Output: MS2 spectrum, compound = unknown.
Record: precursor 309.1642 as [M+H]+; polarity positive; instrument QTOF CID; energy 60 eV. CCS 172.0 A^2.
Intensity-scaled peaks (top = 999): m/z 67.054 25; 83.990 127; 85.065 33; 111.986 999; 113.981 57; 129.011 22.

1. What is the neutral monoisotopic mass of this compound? 308.1558
2. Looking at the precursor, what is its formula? C16H25N2O2S+
3. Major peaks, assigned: 111.986 C4H2NOS+, 85.065 C5H9O+, 83.990 C3H2NS+
4. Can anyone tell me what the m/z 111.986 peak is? C4H2NOS+
5. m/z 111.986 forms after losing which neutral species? C12H23NO
6. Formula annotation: C16H24N2O2S
7. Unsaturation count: 6
8. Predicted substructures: amide; thiazole
9. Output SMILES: CC1CCC(N(CC2CCCO2)C(=O)c2cscn2)CC1
